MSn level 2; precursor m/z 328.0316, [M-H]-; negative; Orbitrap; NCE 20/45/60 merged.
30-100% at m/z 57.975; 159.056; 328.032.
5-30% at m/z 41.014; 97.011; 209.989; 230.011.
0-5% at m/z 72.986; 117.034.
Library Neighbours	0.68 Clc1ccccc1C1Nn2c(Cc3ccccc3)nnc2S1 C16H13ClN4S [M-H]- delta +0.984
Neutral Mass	329.0390
Formula	C16H12ClN3OS
Fragments	209.989 C8H5ClN3S-, 117.034 C8H5O-
Groups	amide; benzene ring; aryl chloride
Smiles	O=C(Cc1ccccc1)Nc1nnc(-c2ccccc2Cl)s1
